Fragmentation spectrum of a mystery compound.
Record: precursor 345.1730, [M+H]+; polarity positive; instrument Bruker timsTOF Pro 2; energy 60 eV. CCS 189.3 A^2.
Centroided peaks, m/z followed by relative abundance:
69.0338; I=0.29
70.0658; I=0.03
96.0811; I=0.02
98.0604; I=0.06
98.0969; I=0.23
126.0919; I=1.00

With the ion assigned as [M+H]+, the free molecule has mass 345.1730 - 1.0073 = 344.1657.
Elemental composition C18H21FN4O2 (+2.5 ppm, RDBE 10), picked from 54 formulas within 10 ppm.
The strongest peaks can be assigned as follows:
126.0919 C7H12NO+, loss of C11H10FN3O
98.0969 C6H12N+, loss of C12H10FN3O2
98.0604 C5H8NO+, loss of C13H14FN3O
70.0658 C4H8N+, loss of C14H14FN3O2; pyrrolinium (proline/pyrrolidine immonium)
69.0338 C4H5O+, loss of C14H17FN4O
Substructure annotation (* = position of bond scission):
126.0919 *C(CC)N1CCCC1=O
98.0604 *C(*)N1CCCC1=O
Identified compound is N-[3-fluoro-4-(4-methyl-1H-pyrazol-1-yl)phenyl]-2-(2-oxopyrrolidin-1-yl)butanamide; C18H21FN4O2; CCC(C(=O)Nc1ccc(-n2cc(C)cn2)c(F)c1)N1CCCC1=O
